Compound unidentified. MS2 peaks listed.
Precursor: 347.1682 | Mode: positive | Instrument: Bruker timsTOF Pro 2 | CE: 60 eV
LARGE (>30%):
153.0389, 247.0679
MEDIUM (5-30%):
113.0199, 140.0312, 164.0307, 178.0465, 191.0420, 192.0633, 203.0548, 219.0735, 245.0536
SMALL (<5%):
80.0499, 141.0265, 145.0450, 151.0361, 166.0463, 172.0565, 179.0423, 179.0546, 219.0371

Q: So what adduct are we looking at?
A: [M+H]+
Q: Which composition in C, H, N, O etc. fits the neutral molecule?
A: C18H20F2N4O
Q: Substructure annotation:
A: amide, primary amine, benzene ring, piperidine, pyrazole, aryl fluoride
Q: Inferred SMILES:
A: NC1CCN(C(=O)c2nn(-c3ccc(F)c(F)c3)c3c2CCC3)CC1
